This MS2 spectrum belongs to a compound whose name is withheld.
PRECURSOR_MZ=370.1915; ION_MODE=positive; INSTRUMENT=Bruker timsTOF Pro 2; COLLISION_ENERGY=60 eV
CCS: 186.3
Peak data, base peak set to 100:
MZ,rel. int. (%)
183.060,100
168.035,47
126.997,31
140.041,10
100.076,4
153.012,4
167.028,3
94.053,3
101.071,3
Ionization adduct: [M+H]+
What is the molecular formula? C16H27N5O3S
What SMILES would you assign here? C1(CN(C)CC(N)=O)CN(C(=O)Nc2ncc(C(C)(C)C)s2)CCO1
